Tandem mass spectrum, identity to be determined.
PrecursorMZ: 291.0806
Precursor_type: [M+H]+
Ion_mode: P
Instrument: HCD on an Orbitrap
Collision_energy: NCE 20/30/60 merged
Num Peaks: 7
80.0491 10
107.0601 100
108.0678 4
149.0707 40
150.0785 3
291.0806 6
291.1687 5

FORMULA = C14H14N2O3S
SMILES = CC(=O)Nc1ccc(NS(=O)(=O)c2ccccc2)cc1
